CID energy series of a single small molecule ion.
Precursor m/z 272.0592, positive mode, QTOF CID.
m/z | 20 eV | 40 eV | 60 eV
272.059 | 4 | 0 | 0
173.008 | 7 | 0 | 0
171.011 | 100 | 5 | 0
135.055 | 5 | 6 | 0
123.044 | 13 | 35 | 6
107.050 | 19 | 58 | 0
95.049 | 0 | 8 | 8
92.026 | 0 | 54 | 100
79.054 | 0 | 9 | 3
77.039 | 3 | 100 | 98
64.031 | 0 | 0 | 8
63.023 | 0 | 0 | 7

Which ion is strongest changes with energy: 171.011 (C7H7O3S+) at the low end, 92.026 (C6H4O+) at the high end.
ADDUCT	[M+H]+
FRAGMENTS	171.011 C7H7O3S+; 107.050 C7H7O+; 92.026 C6H4O+; 77.039 C6H5+
FORMULA	C11H13NO5S
SMILES	COc1ccc(S(=O)(=O)N2CC(C(=O)O)C2)cc1
NAME	1-(4-methoxybenzenesulfonyl)azetidine-3-carboxylic acid
